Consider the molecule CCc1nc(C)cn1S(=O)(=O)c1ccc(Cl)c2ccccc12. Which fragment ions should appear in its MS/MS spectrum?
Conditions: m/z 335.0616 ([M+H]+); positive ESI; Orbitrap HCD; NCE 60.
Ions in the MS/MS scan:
strong (>30%): 179.026 189.021
medium (5-30%): 109.076 [C6H9N2+] 110.084 [C6H10N2+] 126.046 [C10H6+] 149.015 161.015 [C10H6Cl+] 177.010
weak (<5%): 95.060 [C5H7N2+] 143.049 144.057
